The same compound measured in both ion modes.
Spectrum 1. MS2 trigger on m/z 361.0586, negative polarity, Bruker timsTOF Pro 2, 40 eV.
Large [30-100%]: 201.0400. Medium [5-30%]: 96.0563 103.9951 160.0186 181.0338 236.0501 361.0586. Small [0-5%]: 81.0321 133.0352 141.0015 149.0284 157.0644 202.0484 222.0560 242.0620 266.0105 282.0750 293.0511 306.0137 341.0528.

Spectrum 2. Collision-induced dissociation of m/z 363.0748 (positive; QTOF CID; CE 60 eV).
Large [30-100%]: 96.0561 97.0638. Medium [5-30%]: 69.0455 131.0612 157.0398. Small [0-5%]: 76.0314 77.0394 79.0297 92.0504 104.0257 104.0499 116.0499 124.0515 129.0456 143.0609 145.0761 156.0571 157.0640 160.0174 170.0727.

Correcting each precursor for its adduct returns 362.0659 from 361.0586 as [M-H]-; 362.0675 from 363.0748 as [M+H]+.
{"formula": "C13H13F3N4O3S", "fragments": "from the [M-H]- precursor, 266.0105 C9H7F3NO3S-, 236.0501 C10H10N3O2S-, 160.0186 C4H6N3O2S-, 103.9951 C3F2NO-, 96.0563 C4H6N3-", "smiles": "Cn1ccc(NS(=O)(=O)c2cccc(C(=O)NCC(F)(F)F)c2)n1", "name": "3-[(1-methyl-1H-pyrazol-3-yl)sulfamoyl]-N-(2,2,2-trifluoroethyl)benzamide"}
